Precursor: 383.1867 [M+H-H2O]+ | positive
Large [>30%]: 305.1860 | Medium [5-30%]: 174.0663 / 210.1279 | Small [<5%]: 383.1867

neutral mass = 400.1899
candidate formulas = C24H24N4O2 (+0.2 ppm), C16H26ClFN8O (-0.6 ppm), C16H34ClFN4S2 (+0.6 ppm), C18H30Cl2N6 (-2.3 ppm), C21H25FN4O3 (-2.7 ppm); 51 CHNOPSFCl formulas within 5 ppm
formula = C24H24N4O2
smiles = O=C(CCc1nc2ncccc2[nH]1)N(Cc1ccccc1)CC(O)c1ccccc1
instrument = Orbitrap ID-X
collision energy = NCE 20
